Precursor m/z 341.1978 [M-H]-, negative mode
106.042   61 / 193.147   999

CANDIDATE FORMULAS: C19H26N4O2 (-1.5 ppm), C12H31FN6S2 (+4.4 ppm), C11H27FN6O5 (+7.0 ppm), C22H30OS (+9.8 ppm); 33 CHNOPSFCl formulas within 10 ppm
FORMULA: C19H26N4O2
FRAGMENTS: 193.147 C10H17N4-; 106.042 C5H4N3-
SMILES: COc1ccccc1CC(=O)N1CCCCC1c1n[nH]c(C(C)C)n1
NAME: 2-(2-methoxyphenyl)-1-{2-[5-(propan-2-yl)-1H-1,2,4-triazol-3-yl]piperidin-1-yl}ethan-1-one
INSTRUMENT: Bruker timsTOF Pro 2
COLLISION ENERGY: 40 eV
CCS: 193.6
